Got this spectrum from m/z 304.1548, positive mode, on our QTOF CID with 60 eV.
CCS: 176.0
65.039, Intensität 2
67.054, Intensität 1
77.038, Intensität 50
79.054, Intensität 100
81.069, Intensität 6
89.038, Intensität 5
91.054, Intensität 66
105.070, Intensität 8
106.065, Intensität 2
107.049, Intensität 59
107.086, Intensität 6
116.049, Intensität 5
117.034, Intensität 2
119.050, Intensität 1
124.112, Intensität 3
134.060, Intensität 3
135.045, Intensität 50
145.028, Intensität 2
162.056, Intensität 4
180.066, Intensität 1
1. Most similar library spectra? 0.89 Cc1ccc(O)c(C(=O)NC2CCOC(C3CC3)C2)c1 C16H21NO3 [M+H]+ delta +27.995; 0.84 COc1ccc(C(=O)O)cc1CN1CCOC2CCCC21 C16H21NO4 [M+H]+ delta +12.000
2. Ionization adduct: [M+H]+
3. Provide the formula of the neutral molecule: C17H21NO4
4. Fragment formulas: 135.045 C8H7O2+; 107.049 C7H7O+; 91.054 C7H7+; 79.054 C6H7+; 77.038 C6H5+
5. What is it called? 4-({[(1R,3R,5S,8S)-8-hydroxybicyclo[3.2.1]octan-3-yl]carbamoyl}methyl)benzoic acid
6. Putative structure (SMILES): O=C(Cc1ccc(C(=O)O)cc1)NC1CC2CCC(C1)C2O
